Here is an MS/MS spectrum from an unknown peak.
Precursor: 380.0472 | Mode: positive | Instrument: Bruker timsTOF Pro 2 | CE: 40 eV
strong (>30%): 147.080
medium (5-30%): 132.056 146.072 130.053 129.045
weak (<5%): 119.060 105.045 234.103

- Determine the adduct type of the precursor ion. [M+H]+
- what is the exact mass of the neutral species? 379.0394
- Precursor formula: C16H15ClN3O4S+
- Identify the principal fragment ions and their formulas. 146.072 C8H8N3+, 132.056 C7H6N3+, 130.053 C8H6N2+, 129.045 C8H5N2+
- What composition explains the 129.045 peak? C8H5N2+
- What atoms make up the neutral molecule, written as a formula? C16H14ClN3O4S
- Molecular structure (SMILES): N(c1cc(C#N)ccc1NC)S(=O)(=O)c1cc(C(=O)O)cc(C)c1Cl
